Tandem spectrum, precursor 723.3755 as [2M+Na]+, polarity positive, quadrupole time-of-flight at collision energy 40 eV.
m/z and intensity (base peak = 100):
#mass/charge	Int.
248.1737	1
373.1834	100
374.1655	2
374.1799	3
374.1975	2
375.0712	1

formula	C15H25F3N4O2
smiles	C1(NC(=O)NC2CCCCC2)CCN(C(=O)NCC(F)(F)F)CC1
